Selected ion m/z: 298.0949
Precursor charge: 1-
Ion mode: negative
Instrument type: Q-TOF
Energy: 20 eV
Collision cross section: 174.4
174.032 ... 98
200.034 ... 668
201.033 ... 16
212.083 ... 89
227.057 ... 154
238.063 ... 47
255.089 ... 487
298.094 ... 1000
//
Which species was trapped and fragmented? [M-H]-. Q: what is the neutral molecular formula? C14H13N5O3. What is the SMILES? O=C1CCC(c2noc(-c3cccc4[nH]c(=O)[nH]c34)n2)CN1.
